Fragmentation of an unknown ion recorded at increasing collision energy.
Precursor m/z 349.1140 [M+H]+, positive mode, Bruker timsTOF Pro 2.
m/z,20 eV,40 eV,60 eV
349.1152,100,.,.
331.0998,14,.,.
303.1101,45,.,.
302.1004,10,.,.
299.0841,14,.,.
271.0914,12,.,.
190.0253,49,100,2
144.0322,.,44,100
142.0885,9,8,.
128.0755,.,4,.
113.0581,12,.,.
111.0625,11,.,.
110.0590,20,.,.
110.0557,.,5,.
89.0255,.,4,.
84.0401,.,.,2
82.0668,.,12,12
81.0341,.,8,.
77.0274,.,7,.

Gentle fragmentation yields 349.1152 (C15H17N4O6+) as the main ion, while stronger fragmentation makes 144.0322 (C8H4N2O+) the main ion.
What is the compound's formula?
C15H16N4O6
Putative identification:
3-(methoxymethyl)-1-(5-nitro-1H-indazole-3-carbonyl)pyrrolidine-3-carboxylic acid
Can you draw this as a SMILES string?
COCC1(C(=O)O)CCN(C(=O)c2n[nH]c3ccc([N+](=O)[O-])cc23)C1
